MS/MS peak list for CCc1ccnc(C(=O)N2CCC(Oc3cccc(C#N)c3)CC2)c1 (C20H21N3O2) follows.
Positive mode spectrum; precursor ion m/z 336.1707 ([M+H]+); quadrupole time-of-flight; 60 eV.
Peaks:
peak 77.0391 / 34 (C6H5+), peak 79.0547 / 33 (C6H7+), peak 106.0656 / 100 (C7H8N+), peak 124.0760 / 4
CCS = 183.7
